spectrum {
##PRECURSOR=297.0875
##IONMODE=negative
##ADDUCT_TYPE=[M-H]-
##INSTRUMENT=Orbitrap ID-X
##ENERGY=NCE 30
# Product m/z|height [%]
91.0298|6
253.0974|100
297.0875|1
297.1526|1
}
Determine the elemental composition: C16H14N2O4
Which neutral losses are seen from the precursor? CO2 (carbon dioxide) to 253.0974
Chemotaxonomic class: Organoheterocyclic compounds > Benzopyrans > 1-benzopyrans
Putative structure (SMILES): CC(C)c1ccc2oc3nc(N)c(C(=O)O)cc3c(=O)c2c1
Identity: amlexanox
